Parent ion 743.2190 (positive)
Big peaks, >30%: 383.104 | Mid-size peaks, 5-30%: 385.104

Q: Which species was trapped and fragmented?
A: [2M+Na]+
Q: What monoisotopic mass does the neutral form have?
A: 360.1144
Q: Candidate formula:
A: C18H20N2O4S
Q: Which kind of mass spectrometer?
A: Bruker timsTOF Pro 2
Q: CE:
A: 20 eV
Q: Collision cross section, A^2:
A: 254.7
